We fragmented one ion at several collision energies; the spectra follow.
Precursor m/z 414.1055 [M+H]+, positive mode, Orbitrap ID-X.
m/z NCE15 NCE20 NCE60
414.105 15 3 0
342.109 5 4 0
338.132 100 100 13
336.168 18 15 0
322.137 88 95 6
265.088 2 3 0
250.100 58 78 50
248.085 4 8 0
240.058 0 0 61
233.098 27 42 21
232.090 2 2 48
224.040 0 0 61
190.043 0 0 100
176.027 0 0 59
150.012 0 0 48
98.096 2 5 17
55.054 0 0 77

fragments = 98.096 C6H12N+; 55.054 C4H7+
formula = C19H19N5O2S2
smiles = O=S(=O)(c1ccccc1)c1nnn2c1nc(N1CCCCCC1)c1sccc12
